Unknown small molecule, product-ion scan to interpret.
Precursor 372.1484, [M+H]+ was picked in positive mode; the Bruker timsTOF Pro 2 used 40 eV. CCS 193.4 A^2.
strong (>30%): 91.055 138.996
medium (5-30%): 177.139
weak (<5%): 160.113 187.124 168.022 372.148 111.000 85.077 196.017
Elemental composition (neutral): C20H22ClN3O2
Can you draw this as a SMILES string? O=C(CNC(=O)c1cccc(Cl)c1)NC1CCN(Cc2ccccc2)C1
